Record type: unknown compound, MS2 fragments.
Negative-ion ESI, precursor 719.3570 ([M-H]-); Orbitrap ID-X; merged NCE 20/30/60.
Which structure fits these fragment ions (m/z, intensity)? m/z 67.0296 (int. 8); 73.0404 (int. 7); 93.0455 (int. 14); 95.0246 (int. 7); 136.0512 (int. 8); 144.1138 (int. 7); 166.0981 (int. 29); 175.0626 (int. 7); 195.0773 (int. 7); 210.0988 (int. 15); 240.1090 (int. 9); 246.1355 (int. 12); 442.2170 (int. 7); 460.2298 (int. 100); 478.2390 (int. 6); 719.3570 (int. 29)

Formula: C30H48N12O9
Smiles: CC(C)C(NC(=O)C(CC(=O)O)NC(=O)C(CO)NC(=O)C(N)Cc1cnc[nH]1)C(=O)NC(Cc1cnc[nH]1)C(=O)NC(CCCCN)C(N)=O
Name: HSDVHK-NH2
